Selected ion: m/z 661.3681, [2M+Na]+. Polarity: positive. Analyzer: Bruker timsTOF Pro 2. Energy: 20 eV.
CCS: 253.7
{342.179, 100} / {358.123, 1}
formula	C17H25N3O3
fragments	342.179 C17H25N3NaO3+
